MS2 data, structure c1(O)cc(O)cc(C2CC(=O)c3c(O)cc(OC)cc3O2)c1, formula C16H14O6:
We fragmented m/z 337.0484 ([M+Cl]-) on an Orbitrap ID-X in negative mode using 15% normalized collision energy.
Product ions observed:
(165.0187,2) / (269.0445,8) / (301.0703,100)
